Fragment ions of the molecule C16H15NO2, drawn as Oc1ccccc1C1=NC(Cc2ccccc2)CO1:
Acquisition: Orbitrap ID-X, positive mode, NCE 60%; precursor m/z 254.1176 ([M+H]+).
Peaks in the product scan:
strong (>30%): 115.054 117.070 121.028
medium (5-30%): 65.038 91.054 134.096
weak (<5%): 93.033 111.044 120.044
